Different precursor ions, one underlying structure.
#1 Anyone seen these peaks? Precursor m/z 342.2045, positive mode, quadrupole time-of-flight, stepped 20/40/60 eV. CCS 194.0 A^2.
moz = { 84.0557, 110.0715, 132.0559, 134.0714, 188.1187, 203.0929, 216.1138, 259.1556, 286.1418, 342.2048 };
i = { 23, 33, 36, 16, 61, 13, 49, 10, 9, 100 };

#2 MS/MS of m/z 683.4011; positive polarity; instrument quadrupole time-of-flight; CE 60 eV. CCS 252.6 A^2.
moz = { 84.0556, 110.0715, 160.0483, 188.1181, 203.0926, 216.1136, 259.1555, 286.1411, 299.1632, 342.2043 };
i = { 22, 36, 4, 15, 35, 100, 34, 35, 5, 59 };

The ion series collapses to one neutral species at 341.1972 from 342.2045 as [M+H]+; 341.1969 from 683.4011 as [2M+H]+.
formula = C17H23N7O
fragments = from the [2M+H]+ precursor, 342.2043 C17H24N7O+; 286.1411 C13H16N7O+; 216.1136 C12H14N3O+; 203.0926 C10H11N4O+; 110.0715 C5H8N3+
smiles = C(C)C(C)n1ncc2c(C(=O)NC(C)c3nncn3C)cc(C)nc21
